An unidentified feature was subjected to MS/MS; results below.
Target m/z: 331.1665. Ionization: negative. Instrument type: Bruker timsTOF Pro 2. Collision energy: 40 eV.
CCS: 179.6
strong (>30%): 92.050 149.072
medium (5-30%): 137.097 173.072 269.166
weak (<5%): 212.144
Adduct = [M-H]-
Formula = C18H24N2O4
Smiles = CNC(=O)c1ccccc1NC(=O)CC1(CC(=O)O)CCCCC1
